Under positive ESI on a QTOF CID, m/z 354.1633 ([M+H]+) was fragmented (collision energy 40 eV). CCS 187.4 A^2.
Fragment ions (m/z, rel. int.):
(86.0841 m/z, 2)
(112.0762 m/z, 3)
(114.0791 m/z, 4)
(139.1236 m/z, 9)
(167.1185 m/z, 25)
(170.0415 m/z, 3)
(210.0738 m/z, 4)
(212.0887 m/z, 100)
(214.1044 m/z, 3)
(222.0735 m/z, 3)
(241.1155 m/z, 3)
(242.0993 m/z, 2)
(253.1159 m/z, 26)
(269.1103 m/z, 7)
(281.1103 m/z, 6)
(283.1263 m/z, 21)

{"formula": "C17H21F2N3O3", "name": "4-{1-[4-(difluoromethoxy)phenyl]-2-oxopiperidin-3-yl}-1-methylpiperazin-2-one", "smiles": "CN1CCN(C2CCCN(c3ccc(OC(F)F)cc3)C2=O)CC1=O"}
